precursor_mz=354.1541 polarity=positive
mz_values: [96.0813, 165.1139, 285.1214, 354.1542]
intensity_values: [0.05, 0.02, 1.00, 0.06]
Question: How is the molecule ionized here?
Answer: [M+H]+
Question: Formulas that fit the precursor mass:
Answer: C16H18F3N5O (+1.4 ppm), C13H19F4N5O2 (-1.9 ppm), C10H20FN7O6 (+2.6 ppm), C11H25ClN7O2P (-7.8 ppm); 55 CHNOPSFCl formulas within 10 ppm
Question: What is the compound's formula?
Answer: C16H18F3N5O
Question: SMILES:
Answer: C1CCN(CC(=O)Nc2ccccc2C(F)(F)F)CC1n1ccnn1
Question: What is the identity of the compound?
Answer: 2-[3-(1H-1,2,3-triazol-1-yl)piperidin-1-yl]-N-[2-(trifluoromethyl)phenyl]acetamide
Question: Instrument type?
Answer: Bruker timsTOF Pro 2
Question: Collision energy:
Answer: 20 eV
Question: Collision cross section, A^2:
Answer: 179.6
